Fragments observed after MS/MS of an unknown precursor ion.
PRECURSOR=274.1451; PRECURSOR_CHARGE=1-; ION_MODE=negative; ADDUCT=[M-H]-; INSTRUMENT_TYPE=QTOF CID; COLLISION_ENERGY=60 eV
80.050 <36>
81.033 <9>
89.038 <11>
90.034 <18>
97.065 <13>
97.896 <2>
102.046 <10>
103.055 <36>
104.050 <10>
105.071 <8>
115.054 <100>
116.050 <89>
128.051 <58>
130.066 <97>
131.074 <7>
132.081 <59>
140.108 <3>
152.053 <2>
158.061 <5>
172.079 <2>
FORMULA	C16H21NO3
GROUPS	carboxylic acid, amide, benzene ring
SMILES	c1ccc(C(=O)O)c2c1N(C(=O)CC(C)(C)C)CCC2
